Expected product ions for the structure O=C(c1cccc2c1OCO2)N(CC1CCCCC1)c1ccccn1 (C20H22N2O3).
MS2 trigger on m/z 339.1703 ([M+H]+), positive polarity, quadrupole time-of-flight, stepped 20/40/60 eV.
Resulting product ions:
65.040 3 C5H5+
78.035 5 C5H4N+
92.050 6 C6H6N+
97.102 20 C7H13+
120.045 4 C7H6NO+
148.040 56 C8H6NO2+
149.024 100 C8H5O3+
225.067 8 C13H9N2O2+
243.077 4 C13H11N2O3+
244.134 13 C15H18NO2+
339.171 95 C20H23N2O3+
Ion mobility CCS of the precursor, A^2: 180.9
